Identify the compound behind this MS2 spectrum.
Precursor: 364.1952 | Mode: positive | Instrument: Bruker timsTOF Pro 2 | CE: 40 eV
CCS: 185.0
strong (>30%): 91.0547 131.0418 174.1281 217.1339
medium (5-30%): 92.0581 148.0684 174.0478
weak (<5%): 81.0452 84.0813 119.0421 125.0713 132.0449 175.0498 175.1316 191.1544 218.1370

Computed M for [M+H]+: 364.1952 - 1.0073 = 363.1879
Taking C18H23F2N5O from the 38 candidates at 10 ppm (+2.4 ppm error, RDBE 9).
Formulas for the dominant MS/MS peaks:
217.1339 C13H17N2O+, loss of C5H7F2N3
174.1281 C12H16N+, loss of C6H8F2N4O
174.0478 C6H6F2N3O+, loss of C12H18N2
148.0684 C5H8F2N3+, loss of C13H16N2O
131.0418 C5H5F2N2+, loss of C13H19N3O
91.0547 C7H7+, loss of C11H17F2N5O; benzyl/tropylium
81.0452 C4H5N2+, loss of C14H19F2N3O
Structural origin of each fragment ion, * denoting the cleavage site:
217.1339 *C(=O)NC1CCCN(Cc2ccccc2)C1
174.1281 *C1CCCN(Cc2ccccc2)C1
174.0478 *C(=O)NCc1nccn1C(F)F
148.0684 *NCc1nccn1C(F)F
Pretty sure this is O=C(NCc1nccn1C(F)F)NC1CCCN(Cc2ccccc2)C1 - formula checks out as C18H23F2N5O.
